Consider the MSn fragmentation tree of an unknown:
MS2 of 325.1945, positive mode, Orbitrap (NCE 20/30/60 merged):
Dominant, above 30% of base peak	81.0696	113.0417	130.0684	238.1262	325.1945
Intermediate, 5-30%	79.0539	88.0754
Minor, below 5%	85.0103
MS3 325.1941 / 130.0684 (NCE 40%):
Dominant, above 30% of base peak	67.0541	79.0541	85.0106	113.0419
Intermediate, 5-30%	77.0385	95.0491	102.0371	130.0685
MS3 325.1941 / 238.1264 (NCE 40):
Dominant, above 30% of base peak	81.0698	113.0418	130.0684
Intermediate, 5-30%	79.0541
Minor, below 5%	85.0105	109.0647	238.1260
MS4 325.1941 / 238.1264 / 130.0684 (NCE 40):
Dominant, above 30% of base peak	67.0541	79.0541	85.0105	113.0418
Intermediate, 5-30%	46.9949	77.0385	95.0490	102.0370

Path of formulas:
C17H29N2O2S+, minus C11H17NO2 gives C6H12NS+
C17H29N2O2S+, minus C4H9NO gives C13H20NOS+, minus C7H8O gives C6H12NS+
Q: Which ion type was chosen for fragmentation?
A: [M+H]+
Q: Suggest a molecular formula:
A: C17H28N2O2S
Q: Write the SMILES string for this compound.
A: C1=CCCC(C(=O)NCC2(N3CCOCC3)CCSCC2)C1
